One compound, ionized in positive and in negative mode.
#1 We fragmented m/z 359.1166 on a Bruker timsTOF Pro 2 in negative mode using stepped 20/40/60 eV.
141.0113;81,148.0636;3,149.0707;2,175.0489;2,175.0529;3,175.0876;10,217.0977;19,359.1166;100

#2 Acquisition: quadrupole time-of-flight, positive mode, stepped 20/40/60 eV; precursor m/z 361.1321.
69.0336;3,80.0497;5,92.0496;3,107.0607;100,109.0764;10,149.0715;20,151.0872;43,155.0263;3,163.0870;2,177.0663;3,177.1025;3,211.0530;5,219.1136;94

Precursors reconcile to 360.1239 from 359.1166 as [M-H]-; 360.1248 from 361.1321 as [M+H]+.
Q: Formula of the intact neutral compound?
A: C19H21ClN2O3
Q: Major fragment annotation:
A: from the [M+H]+ precursor, 219.1136 C12H15N2O2+, 151.0872 C8H11N2O+, 149.0715 C8H9N2O+, 109.0764 C6H9N2+, 107.0607 C6H7N2+
Q: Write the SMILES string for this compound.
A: CC(=O)Nc1ccc(NC(=O)CCCOc2ccc(Cl)cc2C)cc1
